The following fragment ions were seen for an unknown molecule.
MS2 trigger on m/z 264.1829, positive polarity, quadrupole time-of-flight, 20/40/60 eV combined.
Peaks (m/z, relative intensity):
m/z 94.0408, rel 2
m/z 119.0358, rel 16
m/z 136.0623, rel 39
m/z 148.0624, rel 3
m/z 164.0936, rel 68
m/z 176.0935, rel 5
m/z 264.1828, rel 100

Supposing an [M+H]+ ion, M works out to 264.1829 - 1.0073 = 263.1756 Da.
formula_candidates=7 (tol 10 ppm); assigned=C13H21N5O; error=+3.9 ppm; rdbe=6
Which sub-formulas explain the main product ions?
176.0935 C8H10N5+, loss of C5H12O
164.0936 C7H10N5+, loss of C6H12O
136.0623 C5H6N5+, loss of C8H16O; protonated adenine
119.0358 C5H3N4+, loss of C8H19NO
Fragment-to-structure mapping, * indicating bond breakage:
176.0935 *C(*)Nc1ncnc2c1ncn2CC
164.0936 *Nc1ncnc2c1ncn2CC
136.0623 *Nc1ncnc2c1ncn2*
119.0358 *c1ncnc2c1ncn2*
In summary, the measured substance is CCn1cnc2c(NC(CO)C(C)(C)C)ncnc21, of composition C13H21N5O.
